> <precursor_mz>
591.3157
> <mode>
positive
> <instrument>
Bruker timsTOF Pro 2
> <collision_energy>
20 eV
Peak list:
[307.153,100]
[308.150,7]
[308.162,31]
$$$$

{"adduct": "[2M+Na]+", "neutral_mass": "284.1637", "formula": "C16H20N4O", "precursor_ion": "C32H40N8NaO2+", "fragments": "307.153 C16H20N4NaO+", "rdbe": "9"}
